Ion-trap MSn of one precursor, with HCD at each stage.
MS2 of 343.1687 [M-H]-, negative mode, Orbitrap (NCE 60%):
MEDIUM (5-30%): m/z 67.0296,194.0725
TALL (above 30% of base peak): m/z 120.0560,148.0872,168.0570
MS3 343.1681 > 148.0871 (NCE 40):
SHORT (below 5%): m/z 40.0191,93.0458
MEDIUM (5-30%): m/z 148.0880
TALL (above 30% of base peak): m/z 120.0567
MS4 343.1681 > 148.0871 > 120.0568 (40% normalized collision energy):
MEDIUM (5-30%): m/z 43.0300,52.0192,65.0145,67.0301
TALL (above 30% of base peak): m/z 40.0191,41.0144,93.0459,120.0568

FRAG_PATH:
C17H20FN6O- -(C9H10FN3O)-> C8H10N3- -(C2H4)-> C6H6N3-
1. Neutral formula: C17H21FN6O
2. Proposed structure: Cc1nc(N2CCN(c3cc(C4CCC4)ncn3)CC2)[nH]c(=O)c1F
3. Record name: 2-[4-(6-cyclobutylpyrimidin-4-yl)piperazin-1-yl]-5-fluoro-6-methyl-3,4-dihydropyrimidin-4-one
